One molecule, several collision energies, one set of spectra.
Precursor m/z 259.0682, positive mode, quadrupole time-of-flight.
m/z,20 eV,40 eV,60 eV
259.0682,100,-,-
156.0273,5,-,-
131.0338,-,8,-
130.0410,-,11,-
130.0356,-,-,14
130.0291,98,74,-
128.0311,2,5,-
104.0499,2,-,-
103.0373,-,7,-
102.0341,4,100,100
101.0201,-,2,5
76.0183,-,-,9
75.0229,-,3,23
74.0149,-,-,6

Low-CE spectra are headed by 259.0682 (C14H9F2N2O+); high-CE spectra are headed by 102.0341 (C7H4N+).
1. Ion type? [M+H]+
2. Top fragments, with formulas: 130.0291 C8H4NO+, 102.0341 C7H4N+, 75.0229 C6H3+
3. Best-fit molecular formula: C14H8F2N2O
4. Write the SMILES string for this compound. N#Cc1cccc(C(=O)Nc2ccc(F)cc2F)c1
